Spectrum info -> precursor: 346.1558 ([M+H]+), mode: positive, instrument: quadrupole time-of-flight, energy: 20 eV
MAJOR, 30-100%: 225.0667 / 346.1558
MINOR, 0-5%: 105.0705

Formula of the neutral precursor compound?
C21H19N3O2
Molecular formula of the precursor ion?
C21H20N3O2+
Which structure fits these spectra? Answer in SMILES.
CC(NC(=O)c1ccccc1NC(=O)c1ccncc1)c1ccccc1
